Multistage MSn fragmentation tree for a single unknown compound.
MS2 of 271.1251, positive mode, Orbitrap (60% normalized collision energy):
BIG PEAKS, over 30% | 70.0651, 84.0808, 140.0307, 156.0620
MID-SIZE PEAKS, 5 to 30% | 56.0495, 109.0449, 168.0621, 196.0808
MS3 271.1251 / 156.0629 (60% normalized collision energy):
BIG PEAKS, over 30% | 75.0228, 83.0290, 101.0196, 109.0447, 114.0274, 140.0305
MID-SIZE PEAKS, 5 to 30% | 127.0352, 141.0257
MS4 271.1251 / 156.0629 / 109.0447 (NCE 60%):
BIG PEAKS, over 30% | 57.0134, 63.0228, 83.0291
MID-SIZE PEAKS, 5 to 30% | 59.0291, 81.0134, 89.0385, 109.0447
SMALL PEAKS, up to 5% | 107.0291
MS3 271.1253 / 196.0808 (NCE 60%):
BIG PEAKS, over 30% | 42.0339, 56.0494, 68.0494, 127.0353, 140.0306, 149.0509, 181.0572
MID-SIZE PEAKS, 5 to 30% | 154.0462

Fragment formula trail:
C13H17F2N2O2+, minus C5H9NO2 gives C8H8F2N+, minus CH2FN gives C7H6F+
C13H17F2N2O2+, minus C3H7O2 gives C10H10F2N2+
adduct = [M+H]+
formula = C13H16F2N2O2
smiles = CC(C(=O)O)N1CCN(c2cc(F)ccc2F)CC1
